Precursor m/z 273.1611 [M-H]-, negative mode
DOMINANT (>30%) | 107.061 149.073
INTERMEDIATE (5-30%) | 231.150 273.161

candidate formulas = C16H22N2O2 (+0.9 ppm), C13H23FN2O3 (-3.3 ppm), C14H27O3P (-5.1 ppm); 9 CHNOPSFCl formulas within 10 ppm
formula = C16H22N2O2
smiles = CC(=O)Nc1cccc(NC(=O)CC2CCCCC2)c1
instrument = Bruker timsTOF Pro 2
collision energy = 40 eV
ccs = 183.7
